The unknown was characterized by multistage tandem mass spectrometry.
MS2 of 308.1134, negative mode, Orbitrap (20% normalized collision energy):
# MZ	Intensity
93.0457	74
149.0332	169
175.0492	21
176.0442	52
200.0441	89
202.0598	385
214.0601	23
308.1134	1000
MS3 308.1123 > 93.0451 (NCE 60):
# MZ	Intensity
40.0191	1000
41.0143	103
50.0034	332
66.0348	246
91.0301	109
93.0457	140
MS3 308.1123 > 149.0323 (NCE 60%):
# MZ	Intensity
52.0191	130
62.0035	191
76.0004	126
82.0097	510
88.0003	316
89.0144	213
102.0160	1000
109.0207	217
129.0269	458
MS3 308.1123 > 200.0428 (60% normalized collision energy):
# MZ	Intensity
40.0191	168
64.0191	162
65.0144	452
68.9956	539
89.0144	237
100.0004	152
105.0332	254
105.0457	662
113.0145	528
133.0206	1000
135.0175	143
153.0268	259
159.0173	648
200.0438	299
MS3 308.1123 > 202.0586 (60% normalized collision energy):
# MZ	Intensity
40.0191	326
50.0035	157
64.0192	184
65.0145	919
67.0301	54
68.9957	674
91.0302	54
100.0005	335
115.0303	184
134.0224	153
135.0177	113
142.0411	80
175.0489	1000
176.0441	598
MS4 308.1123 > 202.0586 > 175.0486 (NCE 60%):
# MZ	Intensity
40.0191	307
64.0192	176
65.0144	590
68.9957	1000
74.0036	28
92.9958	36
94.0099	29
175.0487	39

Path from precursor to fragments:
C14H13F3N5- -(C9H8F3N3)-> C5H5N2-
C14H13F3N5- -(C9H9N3)-> C5H4F3N2-
C14H13F3N5- -(C6H8N2)-> C8H5F3N3-
C14H13F3N5- -(C6H6N2)-> C8H7F3N3- -(CHN)-> C7H6F3N2-
{"adduct": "[M-H]-", "formula": "C14H14F3N5", "name": "2-methyl-N-[1-(pyridin-2-yl)azetidin-3-yl]-6-(trifluoromethyl)pyrimidin-4-amine", "smiles": "Cc1nc(NC2CN(c3ccccn3)C2)cc(C(F)(F)F)n1"}
